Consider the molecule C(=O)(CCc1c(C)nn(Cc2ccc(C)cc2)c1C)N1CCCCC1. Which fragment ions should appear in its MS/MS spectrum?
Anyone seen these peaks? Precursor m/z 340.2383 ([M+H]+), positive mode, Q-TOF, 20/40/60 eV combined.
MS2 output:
Low [0-5%]	86.0969 [C5H12N+]; 109.0768 [C6H9N2+]; 236.1759 [C13H22N3O+]
Mid [5-30%]	77.0391 [C6H5+]; 79.0547 [C6H7+]; 103.0552 [C8H7+]
High [30-100%]	105.0708 [C8H9+]; 340.2390 [C21H30N3O+]
